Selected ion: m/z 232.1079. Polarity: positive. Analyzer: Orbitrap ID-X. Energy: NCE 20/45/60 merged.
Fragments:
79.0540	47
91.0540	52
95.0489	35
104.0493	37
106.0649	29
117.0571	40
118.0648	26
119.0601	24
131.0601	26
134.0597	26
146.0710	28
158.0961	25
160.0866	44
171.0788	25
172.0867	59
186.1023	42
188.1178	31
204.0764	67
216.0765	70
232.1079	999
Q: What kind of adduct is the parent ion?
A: [M+H]+
Q: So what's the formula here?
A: C12H13N3O2
Q: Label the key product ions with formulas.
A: 216.0765 C11H10N3O2+; 204.0764 C10H10N3O2+; 172.0867 C10H10N3+
Q: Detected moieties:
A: carboxylic acid, pyridine, pyrazole
Q: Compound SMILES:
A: n1c(C)c2c(C(=O)O)cc(C3CC3)nc2n1C
